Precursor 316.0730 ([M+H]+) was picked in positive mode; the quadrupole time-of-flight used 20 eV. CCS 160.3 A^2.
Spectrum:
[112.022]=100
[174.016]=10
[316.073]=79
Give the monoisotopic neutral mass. 315.0653
Proposed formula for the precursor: C13H13F3N3OS+
Which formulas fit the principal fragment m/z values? 174.016 C7H3F3NO+; 112.022 C5H6NS+
Deduce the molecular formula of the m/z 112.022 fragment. C5H6NS+
The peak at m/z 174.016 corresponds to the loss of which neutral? C6H10N2S
Formula: C13H12F3N3OS
Q: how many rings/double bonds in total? 8
What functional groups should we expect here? amide, pyridine, thiazole, trifluoromethyl
Best-matching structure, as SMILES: Cc1csc(CN(C)C(=O)c2cccnc2C(F)(F)F)n1
